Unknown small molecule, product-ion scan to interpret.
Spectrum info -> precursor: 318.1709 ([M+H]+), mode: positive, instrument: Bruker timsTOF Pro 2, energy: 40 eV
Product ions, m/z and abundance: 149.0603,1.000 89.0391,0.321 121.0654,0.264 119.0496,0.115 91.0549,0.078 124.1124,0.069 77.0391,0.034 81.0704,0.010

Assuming [M+H]+, what neutral mass results? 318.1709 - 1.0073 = 317.1636 Da.
25 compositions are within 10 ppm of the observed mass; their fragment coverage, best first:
C11H23N7O2S +0.7 ppm, 100%
C18H23NO4 +2.9 ppm, 100%
C12H24N5O3P +6.1 ppm, 100%
Tie-break: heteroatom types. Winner C18H23NO4 (+2.9 ppm, RDBE 8); runner-up C11H23N7O2S needs more element kinds.
Peak-by-peak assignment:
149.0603 C9H9O2+, loss of C9H15NO2
124.1124 C8H14N+, loss of C10H10O4
121.0654 C8H9O+, loss of C10H15NO3
119.0496 C8H7O+, loss of C10H17NO3
91.0549 C7H7+, loss of C11H17NO4; benzyl/tropylium
89.0391 C7H5+, loss of C11H19NO4
77.0391 C6H5+, loss of C12H19NO4; phenyl
Compound: COCc1cccc(C(=O)N2C(C(=O)O)CC3CCCCC32)c1; Formula: C18H23NO4
